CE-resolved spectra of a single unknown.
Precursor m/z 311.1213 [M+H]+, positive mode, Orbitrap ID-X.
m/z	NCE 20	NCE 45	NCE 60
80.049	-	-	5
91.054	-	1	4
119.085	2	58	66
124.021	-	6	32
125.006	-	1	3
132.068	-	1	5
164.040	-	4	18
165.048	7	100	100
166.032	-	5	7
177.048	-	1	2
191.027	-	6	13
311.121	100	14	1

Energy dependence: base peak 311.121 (C18H19N2OS+) at low CE -> 165.048 (C8H9N2S+) at high CE.
Note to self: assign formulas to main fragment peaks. 191.027 C9H7N2OS+, 165.048 C8H9N2S+, 164.040 C8H8N2S+, 119.085 C9H11+. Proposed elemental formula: C18H18N2OS. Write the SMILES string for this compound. Cc1ccc(CC(=O)Nc2ccc3sc(C)nc3c2)c(C)c1.
